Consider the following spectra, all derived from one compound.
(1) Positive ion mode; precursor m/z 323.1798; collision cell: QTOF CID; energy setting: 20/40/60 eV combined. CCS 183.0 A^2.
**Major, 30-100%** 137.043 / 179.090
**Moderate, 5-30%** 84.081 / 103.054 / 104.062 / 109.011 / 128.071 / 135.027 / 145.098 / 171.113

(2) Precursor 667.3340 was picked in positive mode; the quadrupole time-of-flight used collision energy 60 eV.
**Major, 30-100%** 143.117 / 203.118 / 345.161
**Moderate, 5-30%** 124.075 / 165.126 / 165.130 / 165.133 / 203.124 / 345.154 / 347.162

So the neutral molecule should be 322.1725 from 323.1798 as [M+H]+, 322.1724 from 667.3340 as [2M+Na]+.
1. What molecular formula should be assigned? C17H26N2O2S
2. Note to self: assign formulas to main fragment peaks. from the [2M+Na]+ precursor, 345.161 C17H26N2NaO2S+, 143.117 C7H15N2O+, 124.075 C7H10NO+
3. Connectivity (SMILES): CC(C)Sc1ccc(C(C)NC(=O)N2CCCC(O)C2)cc1
4. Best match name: 3-hydroxy-N-{1-[4-(propan-2-ylsulfanyl)phenyl]ethyl}piperidine-1-carboxamide
